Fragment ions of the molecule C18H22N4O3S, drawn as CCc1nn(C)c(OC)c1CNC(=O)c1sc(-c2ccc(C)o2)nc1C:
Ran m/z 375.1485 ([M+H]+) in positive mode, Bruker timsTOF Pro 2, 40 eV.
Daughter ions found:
123.056:4[C6H7N2O+] 137.072:2[C7H9N2O+] 138.080:16[C7H10N2O+] 141.103:15[C7H13N2O+] 153.103:100[C8H13N2O+] 178.033:4[C9H8NOS+] 206.028:16[C10H8NO2S+]
Collision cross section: 197.4
